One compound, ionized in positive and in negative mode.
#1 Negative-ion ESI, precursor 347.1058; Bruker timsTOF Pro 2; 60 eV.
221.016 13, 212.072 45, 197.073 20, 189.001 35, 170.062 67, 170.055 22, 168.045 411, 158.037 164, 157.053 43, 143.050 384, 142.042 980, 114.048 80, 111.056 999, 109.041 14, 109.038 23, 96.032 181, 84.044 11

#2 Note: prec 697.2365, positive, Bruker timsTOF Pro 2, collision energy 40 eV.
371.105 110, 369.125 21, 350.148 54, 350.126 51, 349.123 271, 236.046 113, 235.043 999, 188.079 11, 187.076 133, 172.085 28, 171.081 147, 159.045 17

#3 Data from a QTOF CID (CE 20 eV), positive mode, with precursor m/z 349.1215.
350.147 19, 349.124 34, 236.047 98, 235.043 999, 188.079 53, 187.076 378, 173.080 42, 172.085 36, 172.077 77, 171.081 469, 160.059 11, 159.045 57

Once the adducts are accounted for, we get 348.1131 from 347.1058 as [M-H]-; 348.1146 from 697.2365 as [2M+H]+; 348.1142 from 349.1215 as [M+H]+.
{"formula": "C17H20N2O4S", "fragments": "from the [M+H]+ precursor, 235.043 C12H11O3S+, 171.081 C12H11O+", "smiles": "CCOc1ccc(S(=O)(=O)NC2CC(=O)N(C)C2)c2ccccc12"}
